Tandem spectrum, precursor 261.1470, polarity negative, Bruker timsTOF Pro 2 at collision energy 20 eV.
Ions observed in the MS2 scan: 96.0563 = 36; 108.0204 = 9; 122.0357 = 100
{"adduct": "[M-H]-", "formula": "C12H18N6O", "precursor_ion": "C12H17N6O-", "fragments": "122.0357 C5H4N3O-, 108.0204 C4H2N3O-, 96.0563 C4H6N3-", "smiles": "Cc1cn[nH]c1NC(=O)Nc1cnn(CC(C)C)c1"}
